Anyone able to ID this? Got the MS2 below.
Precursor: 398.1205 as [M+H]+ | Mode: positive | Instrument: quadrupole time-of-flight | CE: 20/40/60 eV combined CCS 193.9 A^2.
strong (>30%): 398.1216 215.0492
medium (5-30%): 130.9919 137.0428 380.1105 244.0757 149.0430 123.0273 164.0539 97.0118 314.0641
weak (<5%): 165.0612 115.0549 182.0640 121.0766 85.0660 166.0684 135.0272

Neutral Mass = 397.1130
Precursor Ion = C17H24N3O4S2+
Fragments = 380.1105 C17H22N3O3S2+; 149.0430 C9H9S+; 137.0428 C8H9S+; 130.9919 C3H3N2O2S+; 123.0273 C7H7S+
Neutral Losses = H2O (water) to 380.1105
Formula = C17H23N3O4S2
Rdbe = 8
Groups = alcohol, sulfonamide, pyrrolidine, thiophene, pyrazole
Smiles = C1COCCC1n1cc(S(=O)(=O)N2CC(CO)C(c3ccsc3)C2)cn1
